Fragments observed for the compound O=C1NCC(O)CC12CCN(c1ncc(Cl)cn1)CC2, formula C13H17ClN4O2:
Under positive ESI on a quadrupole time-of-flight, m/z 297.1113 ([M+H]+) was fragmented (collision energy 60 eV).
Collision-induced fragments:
-----
94.0661: 0.17
103.0554: 0.20
105.0714: 0.14
112.9910: 0.29
115.0066: 0.21
130.0175: 0.24
142.0177: 1.00
192.0333: 0.40
205.0415: 0.17
206.0498: 0.18
232.0651: 0.65
233.0615: 0.25
-----
